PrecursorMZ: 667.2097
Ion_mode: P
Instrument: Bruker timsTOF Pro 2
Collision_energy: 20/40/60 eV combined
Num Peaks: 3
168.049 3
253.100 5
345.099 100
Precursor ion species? [2M+Na]+
What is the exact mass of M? 322.1100
Formula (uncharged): C14H18N4O3S
Fragmentation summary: 345.099 C14H18N4NaO3S+
